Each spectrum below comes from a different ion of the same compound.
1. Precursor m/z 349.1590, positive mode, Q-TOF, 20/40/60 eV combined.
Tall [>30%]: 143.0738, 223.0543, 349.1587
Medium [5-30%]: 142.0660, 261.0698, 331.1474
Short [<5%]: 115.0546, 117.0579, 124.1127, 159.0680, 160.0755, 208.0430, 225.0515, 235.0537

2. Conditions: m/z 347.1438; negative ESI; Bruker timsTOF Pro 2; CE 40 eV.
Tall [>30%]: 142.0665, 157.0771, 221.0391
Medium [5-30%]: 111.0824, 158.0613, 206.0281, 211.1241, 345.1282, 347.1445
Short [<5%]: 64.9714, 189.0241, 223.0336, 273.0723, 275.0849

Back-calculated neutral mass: 348.1517 from 349.1590 as [M+H]+; 348.1511 from 347.1438 as [M-H]-.
formula	C18H24N2O3S
fragments	from the [M+H]+ precursor, 331.1474 C18H23N2O2S+; 261.0698 C13H13N2O2S+; 208.0430 C10H10NO2S+; 143.0738 C10H9N+; 142.0660 C10H8N+
smiles	Cc1ccc(S(=O)(=O)NCC2(C(O)C(C)C)CC2)c2cccnc12
